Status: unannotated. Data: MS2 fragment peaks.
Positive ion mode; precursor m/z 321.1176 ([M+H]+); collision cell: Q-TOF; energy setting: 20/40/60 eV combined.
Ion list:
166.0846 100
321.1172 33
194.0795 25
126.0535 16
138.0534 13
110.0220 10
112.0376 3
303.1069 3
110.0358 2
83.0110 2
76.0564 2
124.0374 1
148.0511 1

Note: [M+H]+ assumed; M = 321.1176 - 1.0073 = 320.1103 Da.
Accurate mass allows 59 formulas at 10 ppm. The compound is C12H15F3N4O3 (+2.2 ppm, 6 rings plus double bonds).
Given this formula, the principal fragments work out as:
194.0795 C8H11F3NO+, loss of C4H5N3O2
166.0846 C7H11F3N+, loss of C5H5N3O3
138.0534 C5H7F3N+, loss of C7H9N3O3
126.0535 C4H7F3N+, loss of C8H9N3O3
112.0376 C3H5F3N+, loss of C9H11N3O3
110.0220 C3H3F3N+, loss of C9H13N3O3
Observed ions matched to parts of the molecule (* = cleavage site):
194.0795 *C(=O)C1CCCN(CC(F)(F)F)C1
166.0846 *C1CCCN(CC(F)(F)F)C1
The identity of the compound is O=C(O)c1cc(NC(=O)C2CCCN(CC(F)(F)F)C2)n[nH]1, formula C12H15F3N4O3.
